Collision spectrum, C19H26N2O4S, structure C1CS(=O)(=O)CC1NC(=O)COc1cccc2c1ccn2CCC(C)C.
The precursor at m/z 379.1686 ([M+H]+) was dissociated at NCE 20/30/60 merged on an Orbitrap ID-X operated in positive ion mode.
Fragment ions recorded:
major (above 30% of base peak): [132.081	146.060	216.138	379.169]
moderate (5-30%): [118.065	147.068	160.075	202.122	203.130	204.138	244.133	323.107]
